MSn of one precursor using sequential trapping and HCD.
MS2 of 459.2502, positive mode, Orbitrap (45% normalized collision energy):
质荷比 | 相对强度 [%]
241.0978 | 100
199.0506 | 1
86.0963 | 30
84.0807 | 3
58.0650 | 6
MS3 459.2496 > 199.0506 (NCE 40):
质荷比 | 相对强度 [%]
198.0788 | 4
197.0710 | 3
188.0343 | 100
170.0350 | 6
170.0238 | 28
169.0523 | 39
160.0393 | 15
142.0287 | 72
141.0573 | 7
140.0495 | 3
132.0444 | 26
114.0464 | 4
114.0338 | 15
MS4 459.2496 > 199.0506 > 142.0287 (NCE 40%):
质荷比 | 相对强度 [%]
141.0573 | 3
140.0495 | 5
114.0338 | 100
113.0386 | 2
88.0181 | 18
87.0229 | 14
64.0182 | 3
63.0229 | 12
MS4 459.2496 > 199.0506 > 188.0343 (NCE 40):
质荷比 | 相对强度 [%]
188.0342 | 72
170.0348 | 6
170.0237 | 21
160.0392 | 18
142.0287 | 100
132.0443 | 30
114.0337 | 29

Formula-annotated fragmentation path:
C26H31N6O2+ -(C15H24N4)-> C11H7N2O2+ -(C2H3NO)-> C9H4NO+
Adduct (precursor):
[M+H]+
Elemental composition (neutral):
C26H30N6O2
Suggested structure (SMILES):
C1(C)CCNC(=O)c2cc3ccc(C(=O)Nc4nc5ccccc5n4CCCN(C)C)cc3n21
